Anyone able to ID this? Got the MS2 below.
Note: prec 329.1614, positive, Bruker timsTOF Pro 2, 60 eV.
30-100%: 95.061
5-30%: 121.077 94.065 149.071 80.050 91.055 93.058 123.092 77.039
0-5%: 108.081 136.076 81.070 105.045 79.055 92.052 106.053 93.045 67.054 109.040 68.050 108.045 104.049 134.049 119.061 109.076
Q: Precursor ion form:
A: [M+H]+
Q: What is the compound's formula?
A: C17H20N4O3
Q: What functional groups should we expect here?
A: imide, pyrazole
Q: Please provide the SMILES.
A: Cn1cc(CC2CC(=O)N(Cc3noc4c3CCCC4)C2=O)cn1
